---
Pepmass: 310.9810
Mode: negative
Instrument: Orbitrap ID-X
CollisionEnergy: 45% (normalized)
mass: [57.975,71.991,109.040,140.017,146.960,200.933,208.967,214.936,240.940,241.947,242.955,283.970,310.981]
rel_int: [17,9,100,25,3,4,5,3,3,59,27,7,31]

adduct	[M-H]-
neutral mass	311.9891
candidate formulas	C10H6FN4O3PS (+0.2 ppm), C13H10Cl2N2OS (-2.6 ppm), C14H11Cl2O2P (+2.9 ppm), C8H7ClF2N4O3S (-4.1 ppm); 42 CHNOPSFCl formulas within 5 ppm
formula	C13H10Cl2N2OS
fragments	283.970 C12H8Cl2NOS-; 242.955 C9H5Cl2N2S-; 241.947 C9H4Cl2N2S-
rdbe	9
groups	amide, benzene ring, thiazole, aryl chloride
smiles	O=C(Nc1nc(-c2ccc(Cl)c(Cl)c2)cs1)C1CC1
name	N-[4-(3,4-dichlorophenyl)-1,3-thiazol-2-yl]cyclopropanecarboxamide
